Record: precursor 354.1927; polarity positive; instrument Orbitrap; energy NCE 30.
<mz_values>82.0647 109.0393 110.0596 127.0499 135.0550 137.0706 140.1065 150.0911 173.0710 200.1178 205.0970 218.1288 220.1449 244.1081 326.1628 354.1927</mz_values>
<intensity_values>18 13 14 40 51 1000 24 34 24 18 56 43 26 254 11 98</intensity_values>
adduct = [M+H]+
neutral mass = 353.1852
precursor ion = C19H24N5O2+
fragments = 244.1081 C13H14N3O2+, 137.0706 C7H9N2O+, 135.0550 C7H7N2O+
formula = C19H23N5O2
rdbe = 11
groups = amide, benzene ring, piperidine, imidazole, pyrazole
smiles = CCn1nc(C)cc1C(=O)N1CCC(n2c(=O)[nH]c3ccccc32)CC1
